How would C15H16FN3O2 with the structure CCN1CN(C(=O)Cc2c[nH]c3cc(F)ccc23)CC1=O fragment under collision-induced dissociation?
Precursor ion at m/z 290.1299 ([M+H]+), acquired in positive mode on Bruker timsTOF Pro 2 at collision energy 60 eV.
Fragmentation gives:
95.0296:3 101.0394:12 121.0455:3 128.0503:18 135.0482:3 146.0409:7 148.0568:100
Ion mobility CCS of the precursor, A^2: 171.0
